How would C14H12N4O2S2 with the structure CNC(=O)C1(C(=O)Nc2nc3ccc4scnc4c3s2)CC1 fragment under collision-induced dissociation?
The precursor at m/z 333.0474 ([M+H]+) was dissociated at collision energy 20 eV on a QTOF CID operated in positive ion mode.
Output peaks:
69.034 [24] (C4H5O+), 126.055 [60] (C6H8NO2+), 208.000 [44] (C8H6N3S2+), 233.980 [639] (C9H4N3OS2+), 302.006 [999] (C13H8N3O2S2+), 315.037 [38] (C14H11N4OS2+), 333.048 [531] (C14H13N4O2S2+)
